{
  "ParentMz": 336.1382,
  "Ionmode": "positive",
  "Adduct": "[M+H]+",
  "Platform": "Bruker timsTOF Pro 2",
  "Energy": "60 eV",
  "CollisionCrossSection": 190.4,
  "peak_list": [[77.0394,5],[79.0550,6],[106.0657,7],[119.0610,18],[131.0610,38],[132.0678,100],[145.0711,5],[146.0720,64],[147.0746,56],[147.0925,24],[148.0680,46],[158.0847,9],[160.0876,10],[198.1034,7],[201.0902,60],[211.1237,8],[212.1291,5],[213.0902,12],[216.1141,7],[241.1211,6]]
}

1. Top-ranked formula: C16H21N3O3S
2. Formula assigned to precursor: C16H22N3O3S+
3. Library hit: 4-(5-{[1-(methanesulfonylmethyl)cyclopropyl]methyl}-1,2,4-oxadiazol-3-yl)-N,N-dimethylaniline
4. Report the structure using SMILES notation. c1cc(-c2noc(CC3(CS(C)(=O)=O)CC3)n2)ccc1N(C)C
